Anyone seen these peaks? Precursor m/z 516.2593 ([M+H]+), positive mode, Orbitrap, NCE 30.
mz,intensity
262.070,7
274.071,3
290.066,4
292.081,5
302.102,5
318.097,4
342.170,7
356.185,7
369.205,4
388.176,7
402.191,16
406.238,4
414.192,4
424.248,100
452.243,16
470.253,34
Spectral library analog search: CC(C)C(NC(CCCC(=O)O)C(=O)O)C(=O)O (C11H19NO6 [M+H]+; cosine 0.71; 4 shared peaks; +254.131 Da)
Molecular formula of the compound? C28H37NO8
Detected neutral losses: CH2O2 (formic acid (or H2O + CO)) to 470.253
To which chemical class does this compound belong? Amino acids, peptides, and analogues
Assigned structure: CC(C)=CCCC(C)=CCCC1(C)Oc2c(c(O)cc3c2CN(C(CCC(=O)O)C(=O)O)C3=O)CC1O
